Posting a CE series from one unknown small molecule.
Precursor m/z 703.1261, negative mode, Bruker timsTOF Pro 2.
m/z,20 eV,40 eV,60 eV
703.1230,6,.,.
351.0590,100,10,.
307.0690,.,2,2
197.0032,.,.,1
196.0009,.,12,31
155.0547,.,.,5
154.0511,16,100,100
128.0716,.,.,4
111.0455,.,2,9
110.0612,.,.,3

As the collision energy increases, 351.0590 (C14H15N4O3S2-) gives way to 154.0511 (C7H8NO3-) as the dominant ion.
Question: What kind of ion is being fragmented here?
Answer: [2M-H]-
Question: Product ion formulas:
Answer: 351.0590 C14H15N4O3S2-, 196.0009 C7H6N3S2-, 154.0511 C7H8NO3-
Question: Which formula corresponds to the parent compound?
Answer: C14H16N4O3S2
Question: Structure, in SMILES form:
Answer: OC(=O)C1CCC(NC(=O)Nc2nc(-c3sccc3C)ns2)C1
